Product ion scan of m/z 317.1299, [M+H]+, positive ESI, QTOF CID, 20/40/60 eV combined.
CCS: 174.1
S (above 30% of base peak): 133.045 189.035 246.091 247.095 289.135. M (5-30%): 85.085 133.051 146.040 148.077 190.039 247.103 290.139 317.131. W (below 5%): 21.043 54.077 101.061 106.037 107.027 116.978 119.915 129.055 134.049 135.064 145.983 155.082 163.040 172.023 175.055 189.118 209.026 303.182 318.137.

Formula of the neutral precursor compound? C17H17FN2O3
Annotated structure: c1(C(=O)N2CCCNC(=O)C2C)ccc(-c2ccc(F)cc2)o1
